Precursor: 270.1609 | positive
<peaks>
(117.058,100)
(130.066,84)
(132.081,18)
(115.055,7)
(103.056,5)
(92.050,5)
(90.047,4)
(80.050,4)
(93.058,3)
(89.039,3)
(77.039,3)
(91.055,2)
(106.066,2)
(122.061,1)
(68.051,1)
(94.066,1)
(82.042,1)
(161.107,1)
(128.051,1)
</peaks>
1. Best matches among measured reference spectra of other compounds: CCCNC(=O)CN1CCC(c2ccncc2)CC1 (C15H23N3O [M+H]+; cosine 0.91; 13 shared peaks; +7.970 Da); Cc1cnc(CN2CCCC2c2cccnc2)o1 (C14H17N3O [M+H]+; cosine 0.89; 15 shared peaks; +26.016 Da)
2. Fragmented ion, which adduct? [M+H]+
3. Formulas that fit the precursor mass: C8H21ClFN7 (+1.9 ppm), C16H19N3O (+3.0 ppm), C12H25ClFNO2 (-8.0 ppm); 12 CHNOPSFCl formulas within 10 ppm
4. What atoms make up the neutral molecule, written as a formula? C16H19N3O
5. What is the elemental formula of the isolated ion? C16H20N3O+
6. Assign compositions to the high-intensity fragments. 132.081 C9H10N+; 130.066 C9H8N+; 117.058 C8H7N+
7. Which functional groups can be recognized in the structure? tertiary amine, pyridine, pyrrolidine
8. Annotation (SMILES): c1cncc(C2CCCN2Cc2ncc(C3CC3)o2)c1
9. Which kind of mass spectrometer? Bruker timsTOF Pro 2
10. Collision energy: 60 eV
11. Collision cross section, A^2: 166.3
